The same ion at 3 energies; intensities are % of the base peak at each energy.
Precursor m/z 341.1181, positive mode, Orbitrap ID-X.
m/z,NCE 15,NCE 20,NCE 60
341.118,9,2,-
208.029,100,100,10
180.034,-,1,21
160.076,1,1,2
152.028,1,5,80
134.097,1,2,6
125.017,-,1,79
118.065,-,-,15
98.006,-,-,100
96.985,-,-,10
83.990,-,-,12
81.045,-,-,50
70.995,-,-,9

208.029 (C7H6N5OS+) is most intense at low collision energy but is overtaken by 98.006 (C4H4NS+) at high collision energy.
PRECURSOR_TYPE: [M+H]+
Neutral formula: C16H16N6OS
Inferred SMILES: Cn1nnc2c(SCC(=O)N3CCCc4ccccc43)ncnc21
